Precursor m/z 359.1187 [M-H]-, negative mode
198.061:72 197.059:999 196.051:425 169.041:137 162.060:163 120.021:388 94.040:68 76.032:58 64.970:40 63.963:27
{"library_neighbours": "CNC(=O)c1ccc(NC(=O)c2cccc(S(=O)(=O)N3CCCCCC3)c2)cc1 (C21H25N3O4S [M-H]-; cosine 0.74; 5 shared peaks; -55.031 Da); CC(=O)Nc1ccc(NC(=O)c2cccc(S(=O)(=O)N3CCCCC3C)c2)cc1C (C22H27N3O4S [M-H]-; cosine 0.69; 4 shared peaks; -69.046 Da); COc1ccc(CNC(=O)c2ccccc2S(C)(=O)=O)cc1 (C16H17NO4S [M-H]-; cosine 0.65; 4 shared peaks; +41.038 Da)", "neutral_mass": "360.1256", "formula": "C17H20N4O3S", "rdbe": "10", "smiles": "O=C(Nc1ccncn1)c1cccc(S(=O)(=O)N2CCCCCC2)c1", "instrument": "Bruker timsTOF Pro 2", "collision_energy": "60 eV", "ccs": "184.6"}
